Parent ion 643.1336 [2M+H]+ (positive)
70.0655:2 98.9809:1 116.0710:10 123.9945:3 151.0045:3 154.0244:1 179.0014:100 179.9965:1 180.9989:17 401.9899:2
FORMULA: C13H12ClN5O3
PRECURSOR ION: C26H25Cl2N10O6+
RDBE: 10
SMILES: c1(C(=O)N2CCCC2C(=O)O)ccc(-n2cnnn2)cc1Cl
INSTRUMENT: Bruker timsTOF Pro 2
COLLISION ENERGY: 60 eV
CCS: 234.4
